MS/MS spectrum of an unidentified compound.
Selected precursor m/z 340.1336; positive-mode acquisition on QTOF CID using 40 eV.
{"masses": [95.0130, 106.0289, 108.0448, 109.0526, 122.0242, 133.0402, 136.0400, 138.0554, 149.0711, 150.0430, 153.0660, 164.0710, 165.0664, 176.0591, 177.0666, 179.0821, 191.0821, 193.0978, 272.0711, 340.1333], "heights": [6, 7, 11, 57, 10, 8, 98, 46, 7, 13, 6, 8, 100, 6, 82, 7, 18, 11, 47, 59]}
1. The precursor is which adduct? [M+H]+
2. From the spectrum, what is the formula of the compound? C15H21N3O4S
3. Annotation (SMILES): COc1ccc(C(=O)N2CC(S(=O)(=O)NC3CCCC3)C2)cn1
